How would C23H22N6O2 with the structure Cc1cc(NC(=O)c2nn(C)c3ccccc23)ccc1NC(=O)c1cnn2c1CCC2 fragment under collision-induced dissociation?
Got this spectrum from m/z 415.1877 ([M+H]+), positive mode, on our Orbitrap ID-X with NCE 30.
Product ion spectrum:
STRONG, above 30% of base peak | 159.055 [C9H7N2O+]
MEDIUM, 5-30% | 239.129 [C14H15N4+]	177.066 [C9H9N2O2+]	135.055 [C7H7N2O+]
